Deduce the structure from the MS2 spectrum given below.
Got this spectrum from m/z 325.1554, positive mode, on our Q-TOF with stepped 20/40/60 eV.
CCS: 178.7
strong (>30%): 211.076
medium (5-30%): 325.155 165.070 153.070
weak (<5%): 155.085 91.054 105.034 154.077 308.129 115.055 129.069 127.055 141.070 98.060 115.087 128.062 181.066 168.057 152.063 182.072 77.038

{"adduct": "[M+H]+", "neutral_mass": "324.1474", "precursor_ion": "C19H21N2O3+", "neutral_losses": "H3N (ammonia) to 308.129", "diagnostic_ions": "105.034 = benzoyl, 91.054 = benzyl/tropylium", "formula": "C19H20N2O3", "groups": "amide; lactam; phenol; benzene ring", "smiles": "O=C1CCC(NC(=O)c2cc(Cc3ccccc3)ccc2O)CN1"}
